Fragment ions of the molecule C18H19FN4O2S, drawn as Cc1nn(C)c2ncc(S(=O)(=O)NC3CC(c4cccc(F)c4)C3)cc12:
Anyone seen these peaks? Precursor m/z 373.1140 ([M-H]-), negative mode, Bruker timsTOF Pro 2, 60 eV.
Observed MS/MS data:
# <5%
77.966 [NO2S-] 104.038 145.063 150.014 175.008 [C7H3N4S-] 209.027 251.062
# 5-30%
63.963 [O2S-] 171.068 187.062 192.024 [C8H6N3OS-] 193.032 [C10H9O2S-] 210.033 [C8H8N3O2S-] 225.046
# >30%
146.073 [C8H8N3-] 178.008 [C7H4N3OS-]
CCS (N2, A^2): 194.1
